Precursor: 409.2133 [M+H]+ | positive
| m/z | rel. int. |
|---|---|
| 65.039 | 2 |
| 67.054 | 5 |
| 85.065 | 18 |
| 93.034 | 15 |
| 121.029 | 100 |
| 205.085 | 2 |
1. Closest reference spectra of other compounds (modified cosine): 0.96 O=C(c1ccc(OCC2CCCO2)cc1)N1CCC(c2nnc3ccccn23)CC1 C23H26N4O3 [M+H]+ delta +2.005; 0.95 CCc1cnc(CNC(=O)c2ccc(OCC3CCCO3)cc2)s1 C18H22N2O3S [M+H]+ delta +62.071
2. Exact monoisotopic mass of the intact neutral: 408.2049
3. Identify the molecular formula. C24H28N2O4
4. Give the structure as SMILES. O=C(Nc1ccccc1)C1CCN(C(=O)c2ccc(OCC3CCCO3)cc2)CC1
5. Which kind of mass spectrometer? Bruker timsTOF Pro 2
6. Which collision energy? 60 eV
7. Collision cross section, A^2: 211.6
